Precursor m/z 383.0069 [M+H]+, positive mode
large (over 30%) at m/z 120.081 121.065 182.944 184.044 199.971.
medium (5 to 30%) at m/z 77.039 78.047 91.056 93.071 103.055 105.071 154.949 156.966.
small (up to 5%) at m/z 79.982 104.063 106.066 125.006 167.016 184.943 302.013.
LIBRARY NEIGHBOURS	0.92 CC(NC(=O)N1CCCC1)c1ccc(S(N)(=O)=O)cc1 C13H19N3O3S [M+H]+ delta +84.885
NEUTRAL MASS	381.9987
FORMULA	C15H15BrN2O3S
FRAGMENTS	184.044 C8H10NO2S+; 182.944 C7H4BrO+; 120.081 C8H10N+
DIAGNOSTIC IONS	91.056 = benzyl/tropylium, 77.039 = phenyl
SMILES	CC(NC(=O)c1cccc(Br)c1)c1ccc(S(N)(=O)=O)cc1
NAME	3-bromo-N-[1-(4-sulfamoylphenyl)ethyl]benzamide
INSTRUMENT	Bruker timsTOF Pro 2
COLLISION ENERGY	40 eV
CCS	188.2
